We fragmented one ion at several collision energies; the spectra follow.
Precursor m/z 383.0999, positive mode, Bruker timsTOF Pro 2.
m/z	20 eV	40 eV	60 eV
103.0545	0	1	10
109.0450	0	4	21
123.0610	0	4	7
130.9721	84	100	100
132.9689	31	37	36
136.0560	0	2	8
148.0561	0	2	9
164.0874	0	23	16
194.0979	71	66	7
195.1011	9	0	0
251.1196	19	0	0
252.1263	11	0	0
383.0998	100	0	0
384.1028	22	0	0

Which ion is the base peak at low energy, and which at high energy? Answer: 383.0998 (C18H21ClFN2O2S+) and 130.9721 (C5H4ClS+), respectively.
How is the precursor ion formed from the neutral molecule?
[M+H]+
Deduce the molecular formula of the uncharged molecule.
C18H20ClFN2O2S
Resolved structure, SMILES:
c1ccc(F)c(C2CN(CC(=O)N(C)Cc3ccc(Cl)s3)CCO2)c1
